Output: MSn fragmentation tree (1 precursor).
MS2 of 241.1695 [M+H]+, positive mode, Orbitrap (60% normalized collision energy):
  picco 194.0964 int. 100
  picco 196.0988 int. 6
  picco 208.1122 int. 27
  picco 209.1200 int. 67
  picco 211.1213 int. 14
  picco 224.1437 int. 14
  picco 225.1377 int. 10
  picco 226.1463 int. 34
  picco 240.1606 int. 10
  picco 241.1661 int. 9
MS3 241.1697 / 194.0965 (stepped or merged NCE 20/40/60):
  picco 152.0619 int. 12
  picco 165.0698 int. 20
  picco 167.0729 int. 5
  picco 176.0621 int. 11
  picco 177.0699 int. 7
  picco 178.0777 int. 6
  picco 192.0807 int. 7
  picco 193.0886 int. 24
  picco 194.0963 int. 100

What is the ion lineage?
C16H21N2+, minus C2H9N gives C14H12N+
Formula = C16H20N2
Name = 3,3',5,5'-Tetramethylbenzidine
Smiles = Cc1cc(-c2cc(C)c(N)c(C)c2)cc(C)c1N
